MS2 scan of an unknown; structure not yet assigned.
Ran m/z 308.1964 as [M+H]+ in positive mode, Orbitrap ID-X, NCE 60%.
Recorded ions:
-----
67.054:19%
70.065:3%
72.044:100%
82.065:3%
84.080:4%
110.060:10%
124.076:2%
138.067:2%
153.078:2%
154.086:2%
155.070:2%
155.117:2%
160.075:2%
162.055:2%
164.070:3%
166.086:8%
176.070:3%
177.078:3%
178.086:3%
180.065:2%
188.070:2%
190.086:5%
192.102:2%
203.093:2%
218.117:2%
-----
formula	C16H25N3O3
rdbe	6
groups	methoxy, aniline nitrogen, urea, benzene ring, piperidine
smiles	C1CCN(C(=O)N(C)C)CC1Nc1cc(OC)cc(OC)c1
